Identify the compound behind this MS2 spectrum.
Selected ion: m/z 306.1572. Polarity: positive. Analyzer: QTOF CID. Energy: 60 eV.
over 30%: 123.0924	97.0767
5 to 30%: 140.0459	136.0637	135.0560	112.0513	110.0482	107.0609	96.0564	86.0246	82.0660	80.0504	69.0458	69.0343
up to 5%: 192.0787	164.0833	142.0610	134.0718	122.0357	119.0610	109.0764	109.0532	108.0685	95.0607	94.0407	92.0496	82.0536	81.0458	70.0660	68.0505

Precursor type [M+H]+; M(neutral) = 306.1572 - 1.0073 = 305.1499 Da.
10 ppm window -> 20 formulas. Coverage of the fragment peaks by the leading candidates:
C11H20FN5O4 0.0 ppm, 93%
C14H19N5O3 +3.7 ppm, 100%
C9H17F2N9O -8.2 ppm, 92%
C19H19N3O -9.5 ppm, 92%
Fragment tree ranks C14H19N5O3 first (+3.7 ppm, RDBE 8).
Assign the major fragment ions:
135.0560 C7H7N2O+, loss of C7H13N3O2
123.0924 C7H11N2+, loss of C7H9N3O3
97.0767 C5H9N2+, loss of C9H11N3O3
96.0564 C4H6N3+, loss of C10H14N2O3
69.0343 C4H5O+, loss of C10H15N5O2
Which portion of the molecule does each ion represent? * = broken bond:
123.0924 *C(C)n1nc(C)cc1C
97.0767 *n1nc(C)cc1C
96.0564 *Cn1cc(N*)cn1
69.0343 *C(=O)CC(*)C
Match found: C14H19N5O3 / Cc1cc(C)n(C(C)CC(=O)Nc2cnn(CC(=O)O)c2)n1
